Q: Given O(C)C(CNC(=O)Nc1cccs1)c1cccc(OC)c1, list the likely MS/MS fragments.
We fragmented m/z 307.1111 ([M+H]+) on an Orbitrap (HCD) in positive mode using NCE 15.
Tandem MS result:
(150.091 | 100) <C9H12NO+>; (275.085 | 72) <C14H15N2O2S+>; (153.012 | 10) <C6H5N2OS+>; (100.021 | 10) <C4H6NS+>; (232.079 | 3)
